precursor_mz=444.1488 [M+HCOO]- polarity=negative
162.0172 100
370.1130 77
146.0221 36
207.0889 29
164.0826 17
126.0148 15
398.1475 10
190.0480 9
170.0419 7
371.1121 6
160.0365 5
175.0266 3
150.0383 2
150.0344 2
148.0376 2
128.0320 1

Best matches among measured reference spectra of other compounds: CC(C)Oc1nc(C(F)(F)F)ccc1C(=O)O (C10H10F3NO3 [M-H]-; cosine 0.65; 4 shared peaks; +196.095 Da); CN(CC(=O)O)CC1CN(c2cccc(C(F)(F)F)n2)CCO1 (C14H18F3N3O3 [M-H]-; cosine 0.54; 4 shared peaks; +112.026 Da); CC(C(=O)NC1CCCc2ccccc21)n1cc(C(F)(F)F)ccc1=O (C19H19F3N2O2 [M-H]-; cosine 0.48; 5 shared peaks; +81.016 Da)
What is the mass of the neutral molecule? 399.1518
Formulas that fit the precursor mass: C17H20F3N5O3 (-3.1 ppm), C13H26ClN5O7 (-3.7 ppm), C12H24ClF2N9S (-6.5 ppm), C17H31ClFNO2S2 (+9.3 ppm), C9H25ClF3N9OS (-9.4 ppm); 114 CHNOPSFCl formulas within 10 ppm
Neutral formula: C17H20F3N5O3
Formula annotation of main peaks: 370.1130 C15H15F3N5O3-, 162.0172 C6H3F3NO-, 146.0221 C6H3F3N-
What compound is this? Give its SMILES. CCOc1nc(C(F)(F)F)ccc1C(=O)NC1CCc2nc(COC)nn2C1
Instrument: Bruker timsTOF Pro 2
CE: 40 eV
Collision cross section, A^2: 206.6
